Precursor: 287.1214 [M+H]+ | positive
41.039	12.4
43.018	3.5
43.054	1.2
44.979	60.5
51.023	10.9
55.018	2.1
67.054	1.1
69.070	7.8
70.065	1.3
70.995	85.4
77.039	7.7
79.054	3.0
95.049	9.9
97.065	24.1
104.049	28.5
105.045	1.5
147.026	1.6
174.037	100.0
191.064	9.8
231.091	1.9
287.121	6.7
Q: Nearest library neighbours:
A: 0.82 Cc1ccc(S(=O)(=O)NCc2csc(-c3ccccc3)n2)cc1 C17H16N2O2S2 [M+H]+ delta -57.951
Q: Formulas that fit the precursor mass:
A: C16H18N2OS (+0.5 ppm), C12H21ClF2O3 (-2.1 ppm), C8H22N4O3S2 (+2.8 ppm), C13H19FN2O2S (-3.5 ppm), C13H16F2N2O3 (+4.3 ppm); 12 CHNOPSFCl formulas within 5 ppm
Q: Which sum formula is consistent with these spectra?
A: C16H18N2OS
Q: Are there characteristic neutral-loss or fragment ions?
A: 77.039 = phenyl
Q: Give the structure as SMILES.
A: CC1(C)CC1C(=O)NCc1csc(-c2ccccc2)n1
Q: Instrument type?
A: Orbitrap ID-X, MSn scans merged into one pseudo-MS2
Q: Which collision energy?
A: merged NCE 20/30/40/60
